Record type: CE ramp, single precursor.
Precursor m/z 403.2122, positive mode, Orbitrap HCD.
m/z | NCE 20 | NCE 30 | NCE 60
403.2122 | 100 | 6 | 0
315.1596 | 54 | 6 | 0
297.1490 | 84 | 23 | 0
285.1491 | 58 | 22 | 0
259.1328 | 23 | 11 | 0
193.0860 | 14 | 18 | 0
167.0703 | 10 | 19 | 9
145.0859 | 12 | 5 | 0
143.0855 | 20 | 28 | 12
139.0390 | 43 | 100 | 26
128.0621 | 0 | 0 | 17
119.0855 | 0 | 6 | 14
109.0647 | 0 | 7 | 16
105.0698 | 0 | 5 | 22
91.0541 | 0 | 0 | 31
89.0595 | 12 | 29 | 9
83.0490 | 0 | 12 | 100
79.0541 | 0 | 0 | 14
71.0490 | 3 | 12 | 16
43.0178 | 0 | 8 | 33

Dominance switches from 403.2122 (C23H31O6+) to 83.0490 (C5H7O+) across the collision energy range.
Which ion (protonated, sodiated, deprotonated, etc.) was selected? [M+H]+
Neutral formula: C23H30O6
Compound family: Organoheterocyclic compounds > Pyrans > Pyranones and derivatives
Biosynthetic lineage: Polyketides > Linear polyketides
Putative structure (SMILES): c1(=O)oc(C=CC=CC=CC(C)=CC2(C)OC(C)C(C)(O)C2O)cc(OC)c1C
